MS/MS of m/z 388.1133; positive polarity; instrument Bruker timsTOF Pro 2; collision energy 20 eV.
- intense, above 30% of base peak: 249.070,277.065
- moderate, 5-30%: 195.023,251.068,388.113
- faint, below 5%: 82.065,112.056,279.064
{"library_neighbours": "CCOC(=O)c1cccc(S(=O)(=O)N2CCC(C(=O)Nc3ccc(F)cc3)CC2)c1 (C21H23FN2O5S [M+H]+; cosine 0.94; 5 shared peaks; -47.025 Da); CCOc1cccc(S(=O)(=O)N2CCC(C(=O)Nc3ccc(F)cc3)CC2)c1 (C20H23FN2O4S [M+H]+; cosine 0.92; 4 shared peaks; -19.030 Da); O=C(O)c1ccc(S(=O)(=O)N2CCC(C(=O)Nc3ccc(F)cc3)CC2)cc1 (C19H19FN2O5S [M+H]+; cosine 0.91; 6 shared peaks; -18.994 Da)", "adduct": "[M+H]+", "candidate_formulas": "C19H18FN3O3S (+1.9 ppm), C14H19ClFN7OS (+4.1 ppm), C14H27ClNO5PS (+6.2 ppm), C18H17F4NO4 (-8.6 ppm), C9H21F4N5O3S2 (+9.9 ppm); 140 CHNOPSFCl formulas within 10 ppm", "formula": "C19H18FN3O3S", "fragments": "277.065 C13H13N2O3S+; 112.056 C6H7FN+", "smiles": "N#Cc1ccc(S(=O)(=O)N2CCC(C(=O)Nc3ccc(F)cc3)CC2)cc1", "name": "1-(4-cyanobenzenesulfonyl)-N-(4-fluorophenyl)piperidine-4-carboxamide"}
